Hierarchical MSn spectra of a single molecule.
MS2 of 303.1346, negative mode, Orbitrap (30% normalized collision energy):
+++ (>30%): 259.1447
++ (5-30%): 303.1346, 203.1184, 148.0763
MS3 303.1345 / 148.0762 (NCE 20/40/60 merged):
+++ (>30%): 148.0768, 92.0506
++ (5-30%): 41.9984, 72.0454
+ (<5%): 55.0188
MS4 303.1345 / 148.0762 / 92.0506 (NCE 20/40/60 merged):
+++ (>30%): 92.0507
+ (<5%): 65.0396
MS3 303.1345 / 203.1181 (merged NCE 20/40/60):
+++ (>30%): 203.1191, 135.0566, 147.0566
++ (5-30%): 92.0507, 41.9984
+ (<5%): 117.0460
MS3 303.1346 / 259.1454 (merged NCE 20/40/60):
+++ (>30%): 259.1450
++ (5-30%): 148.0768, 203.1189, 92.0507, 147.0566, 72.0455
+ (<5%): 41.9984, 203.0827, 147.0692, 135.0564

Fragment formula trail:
C16H19N2O4-, minus C7H9NO3 gives C9H10NO-, minus C3H4O gives C6H6N-
C16H19N2O4-, minus C4H4O3 gives C12H15N2O-
C16H19N2O4-, minus CO2 gives C15H19N2O2-
1. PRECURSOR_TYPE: [M-H]-
2. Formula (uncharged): C16H20N2O4
3. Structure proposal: CCC(=O)Nc1cccc(C(=O)N2CCCC(C(=O)O)C2)c1
4. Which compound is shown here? 1-[3-(propionylamino)benzoyl]piperidine-3-carboxylic acid
